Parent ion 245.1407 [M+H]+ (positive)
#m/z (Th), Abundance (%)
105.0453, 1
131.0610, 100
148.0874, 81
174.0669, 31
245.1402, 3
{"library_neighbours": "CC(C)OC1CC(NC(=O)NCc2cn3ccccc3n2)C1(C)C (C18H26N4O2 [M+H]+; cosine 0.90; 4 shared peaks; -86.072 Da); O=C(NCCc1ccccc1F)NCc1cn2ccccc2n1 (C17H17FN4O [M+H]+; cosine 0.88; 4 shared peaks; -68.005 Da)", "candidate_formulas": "C10H17FN4O2 (-0.5 ppm), C11H21N2O2P (-2.6 ppm), C13H16N4O (+4.1 ppm); 10 CHNOPSFCl formulas within 10 ppm", "formula": "C13H16N4O", "groups": "urea; pyridine; imidazole", "smiles": "C=C(C)CNC(=O)NCc1cn2ccccc2n1", "instrument": "Bruker timsTOF Pro 2", "collision_energy": "20 eV"}
